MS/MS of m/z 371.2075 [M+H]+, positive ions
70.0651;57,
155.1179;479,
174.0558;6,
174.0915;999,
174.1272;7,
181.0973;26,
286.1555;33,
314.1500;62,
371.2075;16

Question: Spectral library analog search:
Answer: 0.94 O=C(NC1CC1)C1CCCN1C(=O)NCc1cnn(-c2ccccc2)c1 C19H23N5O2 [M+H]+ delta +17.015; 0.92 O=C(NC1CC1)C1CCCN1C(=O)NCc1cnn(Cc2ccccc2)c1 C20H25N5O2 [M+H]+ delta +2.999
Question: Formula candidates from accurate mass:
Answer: C16H31FO8 (-0.2 ppm), C10H24F2N10O3 (+0.4 ppm), C20H26N4O3 (-0.7 ppm), C15H27ClN8O (+1.6 ppm), C15H29F3N4OS (-3.2 ppm); 26 CHNOPSFCl formulas within 5 ppm
Question: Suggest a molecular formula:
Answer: C20H26N4O3
Question: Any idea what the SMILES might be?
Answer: O=C(NC1CC1)C1CCCN1C(=O)NCc1ccc(N2CCCC2=O)cc1
Question: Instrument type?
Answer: Orbitrap ID-X
Question: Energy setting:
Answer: NCE 15
